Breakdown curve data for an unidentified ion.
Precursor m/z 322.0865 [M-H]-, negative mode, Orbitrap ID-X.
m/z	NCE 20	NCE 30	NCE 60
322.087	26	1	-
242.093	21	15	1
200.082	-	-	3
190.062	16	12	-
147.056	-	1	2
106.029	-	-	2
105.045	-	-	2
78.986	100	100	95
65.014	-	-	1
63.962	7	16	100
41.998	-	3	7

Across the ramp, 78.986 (CH3O2S-) is the base peak at the low end and 63.962 (O2S-) at the high end.
MolecularFormula:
C14H17N3O4S
Deduced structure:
Cc1ccc(-c2cc(C(=O)N3CCC(S(C)(=O)=O)C3)n[nH]2)o1
